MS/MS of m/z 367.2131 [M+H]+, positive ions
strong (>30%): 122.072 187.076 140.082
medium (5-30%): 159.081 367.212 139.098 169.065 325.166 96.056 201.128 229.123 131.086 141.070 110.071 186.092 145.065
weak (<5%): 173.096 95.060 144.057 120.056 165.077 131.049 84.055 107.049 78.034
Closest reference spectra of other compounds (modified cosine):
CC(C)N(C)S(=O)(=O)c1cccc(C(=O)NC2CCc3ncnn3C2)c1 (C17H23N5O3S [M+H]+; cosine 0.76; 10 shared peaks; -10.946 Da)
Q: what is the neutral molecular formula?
C21H26N4O2
Formula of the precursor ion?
C21H27N4O2+
Write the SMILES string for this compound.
CC(C)c1ccc2c(c1)C1(CCO2)CC1C(=O)NC1CCc2ncnn2C1
Instrument:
Bruker timsTOF Pro 2
Collision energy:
40 eV
Collision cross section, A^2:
202.3
